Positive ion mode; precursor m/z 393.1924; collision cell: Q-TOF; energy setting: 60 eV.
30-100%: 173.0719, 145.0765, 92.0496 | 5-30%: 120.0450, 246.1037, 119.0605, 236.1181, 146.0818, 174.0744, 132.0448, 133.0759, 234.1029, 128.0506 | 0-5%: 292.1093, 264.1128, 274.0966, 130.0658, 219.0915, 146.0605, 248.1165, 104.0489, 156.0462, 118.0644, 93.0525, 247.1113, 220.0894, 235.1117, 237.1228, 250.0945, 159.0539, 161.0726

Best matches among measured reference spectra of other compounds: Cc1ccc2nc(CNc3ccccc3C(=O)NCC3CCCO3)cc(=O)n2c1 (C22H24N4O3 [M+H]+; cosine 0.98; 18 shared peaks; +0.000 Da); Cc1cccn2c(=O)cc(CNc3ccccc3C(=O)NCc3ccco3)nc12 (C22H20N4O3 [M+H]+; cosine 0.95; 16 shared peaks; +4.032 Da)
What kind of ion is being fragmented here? [M+H]+
Give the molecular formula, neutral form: C22H24N4O3
Main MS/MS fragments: 246.1037 C16H12N3+, 236.1181 C15H14N3+, 173.0719 C10H9N2O+, 145.0765 C9H9N2+, 132.0448 C8H6NO+, 120.0450 C7H6NO+, 119.0605 C7H7N2+, 92.0496 C6H6N+
Candidate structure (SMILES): Cc1cccn2c(=O)cc(CNc3ccccc3C(=O)NCC3CCCO3)nc12
